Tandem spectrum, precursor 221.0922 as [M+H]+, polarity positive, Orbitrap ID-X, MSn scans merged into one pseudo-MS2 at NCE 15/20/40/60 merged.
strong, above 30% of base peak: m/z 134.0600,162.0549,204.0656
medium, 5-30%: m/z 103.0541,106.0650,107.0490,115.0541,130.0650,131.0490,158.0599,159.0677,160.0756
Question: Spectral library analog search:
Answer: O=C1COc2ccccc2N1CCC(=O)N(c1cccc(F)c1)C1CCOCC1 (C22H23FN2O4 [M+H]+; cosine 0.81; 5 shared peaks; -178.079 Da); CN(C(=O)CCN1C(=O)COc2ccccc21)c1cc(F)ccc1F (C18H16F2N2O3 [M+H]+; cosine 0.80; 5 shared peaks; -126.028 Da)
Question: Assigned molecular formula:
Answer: C11H12N2O3
Question: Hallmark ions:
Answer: 130.0650 = indolylmethyl (quinolinium)
Question: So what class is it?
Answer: Tryptamines and derivatives
Question: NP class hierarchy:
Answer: Amino acids and Peptides / Small peptides / Aminoacids
Question: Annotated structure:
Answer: NC(Cc1c[nH]c2ccc(O)cc12)C(=O)O
Question: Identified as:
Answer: 5-hydroxy-L-tryptophan
Question: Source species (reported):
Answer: Homo sapiens
